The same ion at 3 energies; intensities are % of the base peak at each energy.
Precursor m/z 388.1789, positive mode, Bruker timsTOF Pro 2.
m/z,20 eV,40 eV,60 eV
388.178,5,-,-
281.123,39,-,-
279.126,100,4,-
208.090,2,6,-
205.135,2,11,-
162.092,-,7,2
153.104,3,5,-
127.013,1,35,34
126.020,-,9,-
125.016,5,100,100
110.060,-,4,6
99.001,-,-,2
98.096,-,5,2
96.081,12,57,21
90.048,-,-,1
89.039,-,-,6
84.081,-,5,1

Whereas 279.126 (C15H20ClN2O+) is the most intense fragment under gentle conditions, 125.016 (C7H6Cl+) prevails under harsh ones.
adduct	[M+H]+
fragments	279.126 C15H20ClN2O+, 125.016 C7H6Cl+, 96.081 C6H10N+
formula	C21H26ClN3O2
smiles	Cc1cnccc1OC1CCN(CC(=O)N(C)Cc2ccc(Cl)cc2)CC1
name	N-[(4-chlorophenyl)methyl]-N-methyl-2-{4-[(3-methylpyridin-4-yl)oxy]piperidin-1-yl}acetamide
